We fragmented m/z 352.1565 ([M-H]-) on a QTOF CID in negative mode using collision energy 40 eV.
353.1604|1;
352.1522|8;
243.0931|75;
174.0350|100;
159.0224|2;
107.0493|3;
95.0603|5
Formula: C14H23N7O2S
Compound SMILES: CCc1nc(CN2CCN(S(=O)(=O)c3cn(C)c(C)n3)CC2)n[nH]1
